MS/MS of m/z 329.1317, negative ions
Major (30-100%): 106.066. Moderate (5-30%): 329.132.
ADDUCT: [M-H]-
NEUTRAL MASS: 330.1402
FORMULA: C18H22N2O2S
FRAGMENTS: 106.066 C7H8N-
SMILES: Cc1ccccc1NC(=O)NCC1(c2cccs2)CCOCC1
INSTRUMENT: Orbitrap ID-X, MSn scans merged into one pseudo-MS2
COLLISION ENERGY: stepped or merged NCE 20/30/40/60
